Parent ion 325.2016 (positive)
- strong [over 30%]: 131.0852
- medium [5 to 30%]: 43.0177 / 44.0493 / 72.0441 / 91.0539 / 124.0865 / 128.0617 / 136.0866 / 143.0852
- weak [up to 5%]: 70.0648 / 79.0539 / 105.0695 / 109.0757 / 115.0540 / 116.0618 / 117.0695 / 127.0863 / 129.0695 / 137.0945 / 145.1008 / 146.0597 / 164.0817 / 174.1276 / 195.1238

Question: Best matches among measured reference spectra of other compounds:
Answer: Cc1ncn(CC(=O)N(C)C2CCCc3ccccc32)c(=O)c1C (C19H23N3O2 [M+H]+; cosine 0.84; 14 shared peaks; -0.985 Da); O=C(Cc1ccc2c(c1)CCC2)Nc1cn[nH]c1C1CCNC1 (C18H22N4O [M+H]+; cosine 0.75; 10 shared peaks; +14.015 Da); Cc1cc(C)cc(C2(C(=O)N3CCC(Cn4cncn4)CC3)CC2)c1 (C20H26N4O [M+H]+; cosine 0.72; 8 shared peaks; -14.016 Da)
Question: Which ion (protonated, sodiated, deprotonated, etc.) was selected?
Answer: [M+H]+
Question: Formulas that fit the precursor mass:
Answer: C14H24F4N4 (+1.9 ppm), C18H28O5 (+2.0 ppm), C19H24N4O (-2.1 ppm), C12H21FN10 (+2.6 ppm), C11H26ClFN8 (-3.0 ppm); 12 CHNOPSFCl formulas within 5 ppm
Question: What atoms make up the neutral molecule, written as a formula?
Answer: C19H24N4O
Question: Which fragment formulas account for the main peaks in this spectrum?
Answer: 131.0852 C10H11+, 124.0865 C6H10N3+, 72.0441 C3H6NO+
Question: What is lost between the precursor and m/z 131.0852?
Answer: C9H14N4O
Question: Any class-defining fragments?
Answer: 91.0539 = benzyl/tropylium
Question: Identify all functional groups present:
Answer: amide, benzene ring
Question: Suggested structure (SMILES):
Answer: C1CCCc2c1nnn2CC(=O)N(C)C1CCCc2ccccc21
Question: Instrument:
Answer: Orbitrap ID-X
Question: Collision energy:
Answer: 60% (normalized)
